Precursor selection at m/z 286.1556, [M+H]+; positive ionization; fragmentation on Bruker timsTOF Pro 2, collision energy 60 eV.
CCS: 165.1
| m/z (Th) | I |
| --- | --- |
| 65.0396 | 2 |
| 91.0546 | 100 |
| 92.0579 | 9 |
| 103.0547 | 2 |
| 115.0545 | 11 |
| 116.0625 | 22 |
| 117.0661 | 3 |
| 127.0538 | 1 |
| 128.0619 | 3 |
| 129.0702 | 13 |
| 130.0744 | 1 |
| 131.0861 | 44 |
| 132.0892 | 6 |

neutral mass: 285.1477
precursor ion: C16H20N3O2+
fragments: 131.0861 C10H11+, 129.0702 C10H9+, 116.0625 C9H8+, 115.0545 C9H7+, 91.0546 C7H7+
diagnostic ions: 91.0546 = benzyl/tropylium
formula: C16H19N3O2
rdbe: 9
groups: amide; benzene ring
smiles: Cc1noc(C(C)NC(=O)C2CCCc3ccccc32)n1
name: N-[1-(3-methyl-1,2,4-oxadiazol-5-yl)ethyl]-1,2,3,4-tetrahydronaphthalene-1-carboxamide
